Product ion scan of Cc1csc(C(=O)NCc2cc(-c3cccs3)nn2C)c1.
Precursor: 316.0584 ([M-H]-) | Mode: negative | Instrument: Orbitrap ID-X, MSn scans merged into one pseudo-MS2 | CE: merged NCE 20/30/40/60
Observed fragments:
"mz","rel_int"
"54.035","42.9"
"56.980","31.1"
"70.996","23.4"
"82.996","3.6"
"96.004","3.9"
"97.012","100.0"
"107.991","13.5"
"163.033","29.2"
"218.039","3.9"
"316.058","63.6"
